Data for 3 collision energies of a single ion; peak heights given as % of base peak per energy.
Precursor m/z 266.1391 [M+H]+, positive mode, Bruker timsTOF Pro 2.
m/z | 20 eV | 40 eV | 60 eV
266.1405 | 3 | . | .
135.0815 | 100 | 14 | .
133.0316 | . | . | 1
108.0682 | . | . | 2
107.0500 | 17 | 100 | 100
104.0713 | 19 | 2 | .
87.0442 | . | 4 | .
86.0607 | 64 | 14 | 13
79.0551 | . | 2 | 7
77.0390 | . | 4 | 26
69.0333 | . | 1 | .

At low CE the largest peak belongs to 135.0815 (C9H11O+); by high CE, 107.0500 (C7H7O+) is largest.
1. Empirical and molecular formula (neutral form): C14H19NO4
2. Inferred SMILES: CCOc1ccc(CC(=O)NCCCC(=O)O)cc1
